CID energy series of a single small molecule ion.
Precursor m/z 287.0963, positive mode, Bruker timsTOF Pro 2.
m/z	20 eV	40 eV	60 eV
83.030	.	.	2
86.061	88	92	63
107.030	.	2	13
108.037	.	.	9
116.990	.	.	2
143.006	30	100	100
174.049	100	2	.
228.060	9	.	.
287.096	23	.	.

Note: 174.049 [C8H10ClFN+] is the top peak at low CE, replaced by 143.006 [C7H5ClF+] once the energy is high.
{"adduct": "[M+H]+", "fragments": "174.049 C8H10ClFN+; 143.006 C7H5ClF+; 107.030 C7H4F+; 86.061 C4H8NO+", "formula": "C13H16ClFN2O2", "smiles": "CN(Cc1ccc(F)cc1Cl)C(=O)C1COCCN1"}
